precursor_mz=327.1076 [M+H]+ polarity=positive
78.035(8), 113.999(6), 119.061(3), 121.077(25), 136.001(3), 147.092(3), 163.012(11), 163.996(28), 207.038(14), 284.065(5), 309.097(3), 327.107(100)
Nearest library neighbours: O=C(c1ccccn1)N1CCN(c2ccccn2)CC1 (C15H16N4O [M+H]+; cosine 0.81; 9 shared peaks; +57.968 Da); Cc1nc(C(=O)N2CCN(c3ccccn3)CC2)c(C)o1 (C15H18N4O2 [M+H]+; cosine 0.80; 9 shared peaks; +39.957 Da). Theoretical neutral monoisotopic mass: 326.0991. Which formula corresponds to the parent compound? C14H13F3N4O2. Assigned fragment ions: 284.065 C12H9F3N3O2+, 207.038 C7H6F3N2O2+, 163.996 C5HF3NO2+, 163.012 C5H2F3N2O+, 136.001 C4HF3NO+. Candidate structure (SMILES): O=C(c1ncoc1C(F)(F)F)N1CCN(c2ccccn2)CC1. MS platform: Bruker timsTOF Pro 2. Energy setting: 20/40/60 eV combined. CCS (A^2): 165.7.
